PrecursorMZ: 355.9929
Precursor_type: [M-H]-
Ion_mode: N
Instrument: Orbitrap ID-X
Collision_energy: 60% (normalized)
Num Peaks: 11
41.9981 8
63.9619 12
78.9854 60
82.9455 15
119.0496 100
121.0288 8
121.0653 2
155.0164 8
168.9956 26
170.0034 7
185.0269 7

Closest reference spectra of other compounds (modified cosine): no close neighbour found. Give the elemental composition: C12H14Cl2FNO4S. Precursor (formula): C12H13Cl2FNO4S-. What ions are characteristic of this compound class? 41.9981 = cyanate. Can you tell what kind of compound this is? Benzenoids > Benzene and substituted derivatives > Benzenesulfonyl compounds. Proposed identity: Florfenicol. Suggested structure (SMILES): CS(=O)(=O)c1ccc(C(O)C(CF)NC(=O)C(Cl)Cl)cc1.
